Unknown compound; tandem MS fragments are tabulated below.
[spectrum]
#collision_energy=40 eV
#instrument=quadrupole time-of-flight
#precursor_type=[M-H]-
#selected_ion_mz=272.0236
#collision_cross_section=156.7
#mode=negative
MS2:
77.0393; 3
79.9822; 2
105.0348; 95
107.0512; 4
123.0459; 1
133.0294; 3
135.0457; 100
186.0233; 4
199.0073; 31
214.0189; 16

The [M-H]- assignment implies a neutral mass of 272.0236 + 1.0073 = 273.0309 Da.
formula_candidates=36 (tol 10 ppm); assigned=C10H11NO6S; error=+0.6 ppm; rdbe=6
Fragment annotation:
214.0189 C8H8NO4S-, loss of C2H2O2
199.0073 C8H7O4S-, loss of C2H3NO2
186.0233 C7H8NO3S-, loss of C3H2O3
135.0457 C8H7O2-, loss of C2H3NO4S
107.0512 C7H7O-, loss of C3H3NO5S
105.0348 C7H5O-, loss of C3H5NO5S
77.0393 C6H5-, loss of C4H5NO6S
Cleaved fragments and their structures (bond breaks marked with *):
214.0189 *NS(=O)(=O)c1cc2c(cc1C)OCO2
199.0073 *S(=O)(=O)c1cc2c(cc1C)OCO2
135.0457 *c1cc2c(cc1C)OCO2
On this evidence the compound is 2-(6-methyl-1,3-dioxaindane-5-sulfonamido)acetic acid (C10H11NO6S), SMILES O=S(=O)(NCC(=O)O)c1cc2c(cc1C)OCO2.
